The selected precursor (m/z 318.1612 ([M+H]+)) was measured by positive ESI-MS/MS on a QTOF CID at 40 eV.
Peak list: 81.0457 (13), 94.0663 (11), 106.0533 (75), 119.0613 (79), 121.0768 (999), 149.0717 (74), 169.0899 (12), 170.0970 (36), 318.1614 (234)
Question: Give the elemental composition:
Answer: C20H19N3O
Question: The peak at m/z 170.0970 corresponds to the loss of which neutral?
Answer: C8H8N2O
Question: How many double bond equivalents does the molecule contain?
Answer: 13
Question: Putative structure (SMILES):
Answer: O=C(Nc1ccc(-c2ccccc2)cc1)C1CCn2ccnc2C1
